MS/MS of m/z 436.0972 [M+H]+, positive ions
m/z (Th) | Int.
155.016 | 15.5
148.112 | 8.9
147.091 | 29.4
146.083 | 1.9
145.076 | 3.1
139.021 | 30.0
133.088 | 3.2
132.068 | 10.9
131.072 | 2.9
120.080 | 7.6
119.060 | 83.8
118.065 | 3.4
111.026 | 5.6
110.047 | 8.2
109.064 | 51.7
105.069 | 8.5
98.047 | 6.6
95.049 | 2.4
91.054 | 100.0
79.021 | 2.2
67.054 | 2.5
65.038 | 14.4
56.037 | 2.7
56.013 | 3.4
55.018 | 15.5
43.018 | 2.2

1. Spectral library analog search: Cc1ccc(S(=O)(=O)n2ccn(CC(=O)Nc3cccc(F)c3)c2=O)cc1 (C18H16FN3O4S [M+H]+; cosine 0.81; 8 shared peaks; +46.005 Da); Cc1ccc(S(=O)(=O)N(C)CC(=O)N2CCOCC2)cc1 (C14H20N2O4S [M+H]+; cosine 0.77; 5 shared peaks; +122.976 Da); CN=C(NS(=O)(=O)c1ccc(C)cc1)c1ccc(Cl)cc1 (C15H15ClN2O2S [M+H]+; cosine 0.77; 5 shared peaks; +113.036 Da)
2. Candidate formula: C19H21N3O5S2
3. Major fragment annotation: 155.016 C7H7O2S+; 139.021 C7H7OS+; 111.026 C6H7S+; 110.047 C5H6N2O+; 98.047 C4H6N2O+; 91.054 C7H7+
4. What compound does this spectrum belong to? 4-METHYL-N-(2-{3-[(4-METHYLBENZENESULFONYL)METHYL]-1,2,4-OXADIAZOL-5-YL}ETHYL)BENZENE-1-SULFONAMIDE
5. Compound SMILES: Cc1ccc(S(=O)(=O)Cc2noc(CCNS(=O)(=O)c3ccc(C)cc3)n2)cc1
6. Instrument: Orbitrap ID-X
7. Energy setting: NCE 60%
